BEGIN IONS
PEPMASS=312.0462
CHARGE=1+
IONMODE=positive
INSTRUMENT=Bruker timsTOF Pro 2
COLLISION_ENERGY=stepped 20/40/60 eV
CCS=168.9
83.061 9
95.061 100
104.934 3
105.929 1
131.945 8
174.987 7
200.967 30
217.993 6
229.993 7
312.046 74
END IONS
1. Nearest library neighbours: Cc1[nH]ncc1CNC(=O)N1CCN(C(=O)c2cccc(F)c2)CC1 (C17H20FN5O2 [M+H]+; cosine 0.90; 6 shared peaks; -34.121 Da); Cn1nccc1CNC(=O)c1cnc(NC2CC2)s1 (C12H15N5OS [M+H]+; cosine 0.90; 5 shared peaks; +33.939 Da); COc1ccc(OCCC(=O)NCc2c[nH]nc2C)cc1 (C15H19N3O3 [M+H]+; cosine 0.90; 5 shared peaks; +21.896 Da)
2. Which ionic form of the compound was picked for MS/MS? [M+H]+
3. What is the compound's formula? C11H14BrN5O
4. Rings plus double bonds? 7
5. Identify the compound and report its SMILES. Cc1nn(C)c(C(=O)NCc2cnn(C)c2)c1Br
